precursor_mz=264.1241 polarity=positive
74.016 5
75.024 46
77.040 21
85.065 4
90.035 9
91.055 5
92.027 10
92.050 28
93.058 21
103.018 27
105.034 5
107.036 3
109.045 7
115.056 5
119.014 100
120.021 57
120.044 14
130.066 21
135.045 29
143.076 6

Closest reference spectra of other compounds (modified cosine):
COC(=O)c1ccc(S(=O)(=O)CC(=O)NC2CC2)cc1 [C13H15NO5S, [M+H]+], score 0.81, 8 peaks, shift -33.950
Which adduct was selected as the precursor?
[M+H]+
Deduce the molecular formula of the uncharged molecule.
C14H17NO4
Major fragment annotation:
120.021 C7H4O2+, 119.014 C7H3O2+, 75.024 C6H3+
Diagnostic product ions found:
77.040 = phenyl
SMILES:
COC(=O)c1cccc(NC(=O)C2CCOCC2)c1
Exam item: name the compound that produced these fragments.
methyl 3-(oxane-4-amido)benzoate
Instrument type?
Bruker timsTOF Pro 2
CE:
60 eV
Collision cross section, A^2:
164.9
